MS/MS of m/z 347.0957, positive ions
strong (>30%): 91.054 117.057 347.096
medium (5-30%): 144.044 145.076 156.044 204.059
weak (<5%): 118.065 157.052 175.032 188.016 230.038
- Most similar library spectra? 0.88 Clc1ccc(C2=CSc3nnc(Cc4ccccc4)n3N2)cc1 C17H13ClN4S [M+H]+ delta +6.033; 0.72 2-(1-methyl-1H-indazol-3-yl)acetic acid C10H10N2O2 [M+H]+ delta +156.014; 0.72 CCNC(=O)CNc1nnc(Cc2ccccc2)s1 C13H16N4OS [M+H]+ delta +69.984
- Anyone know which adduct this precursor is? [M+H]+
- Monoisotopic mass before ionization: 346.0888
- Which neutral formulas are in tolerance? C19H14N4OS (-1.2 ppm), C16H15FN4O2S (-4.5 ppm), C16H21ClFO3P (-4.8 ppm); 50 CHNOPSFCl formulas within 5 ppm
- What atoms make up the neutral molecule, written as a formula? C19H14N4OS
- Elemental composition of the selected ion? C19H15N4OS+
- Characteristic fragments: 91.054 = benzyl/tropylium
- Candidate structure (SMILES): c12nnc(Cc3ccccc3)n1N=C(c1cc3ccccc3o1)CS2
- Which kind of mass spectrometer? Orbitrap ID-X
- Which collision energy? stepped or merged NCE 20/45/60
